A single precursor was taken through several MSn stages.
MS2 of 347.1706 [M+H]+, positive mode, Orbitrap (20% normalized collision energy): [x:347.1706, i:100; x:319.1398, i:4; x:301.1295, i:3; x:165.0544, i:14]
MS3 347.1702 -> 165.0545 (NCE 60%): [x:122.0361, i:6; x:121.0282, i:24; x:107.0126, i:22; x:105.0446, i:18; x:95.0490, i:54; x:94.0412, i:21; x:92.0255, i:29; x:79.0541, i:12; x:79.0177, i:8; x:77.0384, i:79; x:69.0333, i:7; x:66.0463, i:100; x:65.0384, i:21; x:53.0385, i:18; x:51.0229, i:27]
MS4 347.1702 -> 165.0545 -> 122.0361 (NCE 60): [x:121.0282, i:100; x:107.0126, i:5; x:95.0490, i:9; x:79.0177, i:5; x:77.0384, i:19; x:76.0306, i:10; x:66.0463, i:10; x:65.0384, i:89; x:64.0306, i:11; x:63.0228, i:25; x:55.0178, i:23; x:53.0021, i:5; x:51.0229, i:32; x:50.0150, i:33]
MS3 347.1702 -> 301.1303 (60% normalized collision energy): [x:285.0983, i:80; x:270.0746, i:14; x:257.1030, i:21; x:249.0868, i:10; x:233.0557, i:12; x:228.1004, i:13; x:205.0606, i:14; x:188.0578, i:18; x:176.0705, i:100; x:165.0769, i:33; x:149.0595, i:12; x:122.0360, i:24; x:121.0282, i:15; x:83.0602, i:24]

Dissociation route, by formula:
C17H23N4O4+ -(C8H14N4O)-> C9H9O3+ -(C2H3O)-> C7H6O2+
C17H23N4O4+ -(C2H6O)-> C15H17N4O3+
{"formula": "C17H22N4O4", "smiles": "N(C)(C)c1nc(OCC)ncc1NC(=O)c1ccc(OC)c(OC)c1"}
